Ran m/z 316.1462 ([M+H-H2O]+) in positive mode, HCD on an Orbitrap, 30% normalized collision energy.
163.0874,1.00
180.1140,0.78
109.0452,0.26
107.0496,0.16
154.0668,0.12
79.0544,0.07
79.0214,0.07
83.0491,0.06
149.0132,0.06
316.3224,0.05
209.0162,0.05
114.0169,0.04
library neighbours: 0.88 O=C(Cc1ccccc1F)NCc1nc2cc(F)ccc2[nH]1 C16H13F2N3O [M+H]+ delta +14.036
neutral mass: 333.1489
formula: C17H20FN3O3
rdbe: 9
smiles: Cc1noc(C2CC(O)C(CNC(=O)Cc3ccc(F)cc3)C2)n1
